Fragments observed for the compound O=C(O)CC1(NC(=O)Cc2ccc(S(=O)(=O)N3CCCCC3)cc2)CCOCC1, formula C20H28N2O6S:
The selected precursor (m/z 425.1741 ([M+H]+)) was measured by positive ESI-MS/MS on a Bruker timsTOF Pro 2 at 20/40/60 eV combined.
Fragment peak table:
- 79.0542 [75] = C6H7+
- 84.0808 [499] = C5H10N+
- 97.0649 [86] = C6H9O+
- 100.0760 [176] = C5H10NO+
- 113.0599 [98] = C6H9O2+
- 125.0600 [296] = C7H9O2+
- 134.0604 [205] = C8H8NO+
- 160.0975 [124] = C7H14NO3+
- 162.0666 [60]
- 174.1282 [409] = C12H16N+
- 198.0223 [129] = C8H8NO3S+
- 265.1014 [233] = C13H17N2O2S+
- 283.1117 [999] = C13H19N2O3S+
- 285.1098 [87]
- 407.1643 [298] = C20H27N2O5S+
- 425.1750 [702] = C20H29N2O6S+
